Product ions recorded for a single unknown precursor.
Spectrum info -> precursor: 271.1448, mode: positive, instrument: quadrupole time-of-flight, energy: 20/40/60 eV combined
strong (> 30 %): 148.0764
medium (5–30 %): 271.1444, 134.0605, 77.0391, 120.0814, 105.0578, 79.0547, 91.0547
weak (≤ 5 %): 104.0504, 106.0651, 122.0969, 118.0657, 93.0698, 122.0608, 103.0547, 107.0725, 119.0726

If [M+H]+ is correct, the neutral compound is 271.1448 - 1.0073 = 270.1375 Da.
Against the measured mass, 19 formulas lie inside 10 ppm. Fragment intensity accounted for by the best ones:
C13H19FN2O3 -1.7 ppm, 98%
C16H18N2O2 +2.6 ppm, 98%
C11H19ClN6 +5.7 ppm, 91%
C9H15FN8O +8.3 ppm, 98%
C13H22N2O2S -9.9 ppm, 98%
Candidate C16H18N2O2 preferred (+2.6 ppm, RDBE 9); candidates such as C13H19FN2O3 achieve the same coverage only with more heteroatom kinds.
Working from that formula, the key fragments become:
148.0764 C9H10NO+, loss of C7H9NO
134.0605 C8H8NO+, loss of C8H11NO
120.0814 C8H10N+, loss of C8H9NO2
105.0578 C7H7N+, loss of C9H12NO2
91.0547 C7H7+, loss of C9H12N2O2
79.0547 C6H7+, loss of C10H12N2O2
77.0391 C6H5+, loss of C10H14N2O2; phenyl
Structure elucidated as COc1ccc(NC(=O)c2ccc(N(C)C)cc2)cc1; its formula is C16H18N2O2.
